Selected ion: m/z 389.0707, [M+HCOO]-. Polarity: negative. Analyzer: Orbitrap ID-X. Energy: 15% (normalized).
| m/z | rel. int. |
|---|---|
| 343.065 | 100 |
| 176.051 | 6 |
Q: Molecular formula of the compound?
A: C18H14ClFN2O2
Q: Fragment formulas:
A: 343.065 C18H13ClFN2O2-
Q: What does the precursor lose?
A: CH2O2 (formic acid from the adduct) to 343.065
Q: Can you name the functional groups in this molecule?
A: amide; benzene ring; aryl fluoride; aryl chloride
Q: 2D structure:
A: c1c(CC(=O)Nc2cccc(Cl)c2C)noc1-c1ccc(F)cc1
